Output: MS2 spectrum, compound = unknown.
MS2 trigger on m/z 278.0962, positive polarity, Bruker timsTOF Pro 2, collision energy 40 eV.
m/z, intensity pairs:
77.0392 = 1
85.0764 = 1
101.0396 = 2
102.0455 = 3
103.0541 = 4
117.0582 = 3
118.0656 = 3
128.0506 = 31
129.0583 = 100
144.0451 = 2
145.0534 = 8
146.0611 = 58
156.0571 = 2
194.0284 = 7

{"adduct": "[M+H]+", "formula": "C13H15N3O2S", "smiles": "NC1CCN(S(=O)(=O)c2cccc3cnccc23)C1", "name": "1-(isoquinoline-5-sulfonyl)pyrrolidin-3-amine"}
